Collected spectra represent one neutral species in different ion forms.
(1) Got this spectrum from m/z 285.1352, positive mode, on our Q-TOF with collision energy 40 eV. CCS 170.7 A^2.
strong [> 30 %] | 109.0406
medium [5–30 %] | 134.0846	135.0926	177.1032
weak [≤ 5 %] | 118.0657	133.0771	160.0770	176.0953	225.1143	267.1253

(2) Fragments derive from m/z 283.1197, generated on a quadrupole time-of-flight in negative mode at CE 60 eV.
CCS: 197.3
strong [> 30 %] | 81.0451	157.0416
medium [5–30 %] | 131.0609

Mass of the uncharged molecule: 284.1279 from 285.1352 as [M+H]+; 284.1270 from 283.1197 as [M-H]-.
formula: C15H16N4O2
fragments: from the [M+H]+ precursor, 177.1032 C10H13N2O+, 135.0926 C8H11N2+, 134.0846 C8H10N2+, 133.0771 C8H9N2+, 109.0406 C5H5N2O+
smiles: CC(=O)N1CCc2cc(NC(=O)c3cc(C)n[nH]3)ccc21
name: N-(1-acetyl-2,3-dihydro-1H-indol-5-yl)-3-methyl-1H-pyrazole-5-carboxamide
